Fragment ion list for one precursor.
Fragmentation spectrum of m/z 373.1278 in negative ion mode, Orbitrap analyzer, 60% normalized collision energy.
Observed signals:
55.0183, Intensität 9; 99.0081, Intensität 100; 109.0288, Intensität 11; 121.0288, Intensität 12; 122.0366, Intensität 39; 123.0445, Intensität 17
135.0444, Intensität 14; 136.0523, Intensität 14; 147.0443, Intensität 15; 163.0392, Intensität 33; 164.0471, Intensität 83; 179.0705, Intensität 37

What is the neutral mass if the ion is [M-H]-? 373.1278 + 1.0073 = 374.1351 Da.
Even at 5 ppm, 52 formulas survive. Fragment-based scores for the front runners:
C13H19FN6O6 +0.2 ppm, 100%
C18H21F3O5 +2.6 ppm, 100%
C16H18N6O5 +3.2 ppm, 100%
C20H22O7 -3.9 ppm, 100%
Tied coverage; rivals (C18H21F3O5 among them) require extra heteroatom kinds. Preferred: C20H22O7, -3.9 ppm, RDBE 10.
With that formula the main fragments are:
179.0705 C10H11O3-, loss of C10H10O4
164.0471 C9H8O3-, loss of C11H13O4
163.0392 C9H7O3-, loss of C11H14O4
147.0443 C9H7O2-, loss of C11H14O5
136.0523 C8H8O2-, loss of C12H13O5
135.0444 C8H7O2-, loss of C12H14O5
123.0445 C7H7O2-, loss of C13H14O5
122.0366 C7H6O2-, loss of C13H15O5
99.0081 C4H3O3-, loss of C16H18O4
Fragment-to-structure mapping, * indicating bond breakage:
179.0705 *OCC(*)Cc1ccc(O)c(OC)c1
164.0471 *C(*)(O)Cc1ccc(O)c(OC)c1
147.0443 *C(*)Cc1ccc(O)c(OC)c1
99.0081 *C1COC(=O)C1(*)O
NPClassifier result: Shikimates and Phenylpropanoids / Lignans
Final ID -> COc1cc(CC2COC(=O)C2(O)Cc2ccc(O)c(OC)c2)ccc1O | C20H22O7
